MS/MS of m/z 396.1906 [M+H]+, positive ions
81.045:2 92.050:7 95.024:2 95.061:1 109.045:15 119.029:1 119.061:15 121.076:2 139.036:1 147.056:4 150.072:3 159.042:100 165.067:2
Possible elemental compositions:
C20H24F3N3O2 (+3.2 ppm), C18H21N9O2 (+3.8 ppm), C22H31ClFNS (-4.2 ppm), C10H28F2N7O5P (-6.2 ppm), C11H26N9O5P (+9.8 ppm); 86 CHNOPSFCl formulas within 10 ppm
Based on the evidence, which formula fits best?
C20H24F3N3O2
Structure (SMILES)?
CC(C)n1nccc1C1OCCC1C(=O)N(C)Cc1ccccc1C(F)(F)F
Instrument:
Bruker timsTOF Pro 2
Which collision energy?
60 eV
Collision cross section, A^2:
185.1
